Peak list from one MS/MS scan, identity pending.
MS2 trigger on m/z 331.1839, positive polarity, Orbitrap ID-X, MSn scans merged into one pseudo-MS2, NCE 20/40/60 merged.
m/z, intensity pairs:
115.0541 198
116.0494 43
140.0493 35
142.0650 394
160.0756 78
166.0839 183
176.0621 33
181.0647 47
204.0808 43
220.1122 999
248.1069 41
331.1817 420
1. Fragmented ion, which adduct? [M+H]+
2. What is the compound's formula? C19H26N2OS
3. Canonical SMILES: Cc1ccc(CSc2nc(=O)c(CCC(C)C)c(C)[nH]2)c(C)c1
